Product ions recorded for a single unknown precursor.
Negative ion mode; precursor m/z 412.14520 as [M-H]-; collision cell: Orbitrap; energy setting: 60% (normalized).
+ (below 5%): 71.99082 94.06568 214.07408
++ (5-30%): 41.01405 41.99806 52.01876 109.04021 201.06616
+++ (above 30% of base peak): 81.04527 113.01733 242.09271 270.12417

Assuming [M-H]-, what neutral mass results? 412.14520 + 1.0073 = 413.1525 Da.
72 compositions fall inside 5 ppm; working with C20H23N5O3S (+0.8 ppm; RDBE 12).
Interpretation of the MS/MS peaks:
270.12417 C15H16N3O2-, loss of C5H6N2OS
242.09271 C13H12N3O2-, loss of C7H10N2OS
113.01733 C4H5N2S-, loss of C16H17N3O3
109.04021 C5H5N2O-, loss of C15H17N3O2S
81.04527 C4H5N2-, loss of C16H17N3O3S
Cleavage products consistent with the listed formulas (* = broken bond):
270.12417 *CN1CCC2(CC1)NC(=O)N(Cc1ccccc1)C2=O
113.01733 *Nc1nc(C)cs1
Compound: c1ccccc1CN1C(=O)NC2(CCN(CC(=O)Nc3nc(C)cs3)CC2)C1=O; Formula: C20H23N5O3S
